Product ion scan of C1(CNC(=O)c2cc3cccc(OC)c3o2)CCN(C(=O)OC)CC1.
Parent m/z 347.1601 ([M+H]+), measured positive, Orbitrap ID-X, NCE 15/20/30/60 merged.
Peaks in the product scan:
#1 117.0332 3
#2 119.0489 6
#3 175.0390 100
#4 204.0653 4
#5 315.1338 83
#6 347.1597 16
